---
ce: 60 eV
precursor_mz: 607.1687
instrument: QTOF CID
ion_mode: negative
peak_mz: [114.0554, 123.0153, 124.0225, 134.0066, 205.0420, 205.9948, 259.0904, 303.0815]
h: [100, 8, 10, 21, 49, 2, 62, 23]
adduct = [2M-H]-
neutral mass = 304.0882
formula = C15H16N2O3S
fragments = 134.0066 C7H4NS-; 114.0554 C5H8NO2-
smiles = O=C(O)C1CCN(C(=O)CCc2nc3ccccc3s2)C1
